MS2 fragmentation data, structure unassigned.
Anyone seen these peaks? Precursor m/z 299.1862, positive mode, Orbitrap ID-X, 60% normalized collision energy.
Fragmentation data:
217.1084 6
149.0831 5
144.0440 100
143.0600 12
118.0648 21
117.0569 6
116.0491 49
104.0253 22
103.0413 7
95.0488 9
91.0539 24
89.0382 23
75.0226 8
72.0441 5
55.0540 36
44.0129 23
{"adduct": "[M+H]+", "neutral_mass": "298.1794", "precursor_ion": "C17H23N4O+", "formula": "C17H22N4O", "groups": "amide, benzene ring", "smiles": "CCN(C(=O)c1ccc(-n2ccnn2)cc1)C1CCCCC1"}
